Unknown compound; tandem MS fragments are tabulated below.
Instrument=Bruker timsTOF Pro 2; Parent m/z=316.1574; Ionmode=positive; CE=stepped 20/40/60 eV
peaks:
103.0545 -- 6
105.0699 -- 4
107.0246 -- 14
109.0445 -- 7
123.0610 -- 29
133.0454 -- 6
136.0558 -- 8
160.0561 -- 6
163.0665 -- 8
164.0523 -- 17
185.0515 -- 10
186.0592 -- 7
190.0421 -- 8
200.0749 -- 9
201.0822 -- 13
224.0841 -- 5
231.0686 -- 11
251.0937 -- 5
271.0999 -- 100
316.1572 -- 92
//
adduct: [M+H]+
neutral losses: C2H7N (dimethylamine or ethylamine) to 271.0999
formula: C16H18FN5O
smiles: Cc1noc2ncnc(NCc3ccc(F)c(CN(C)C)c3)c12
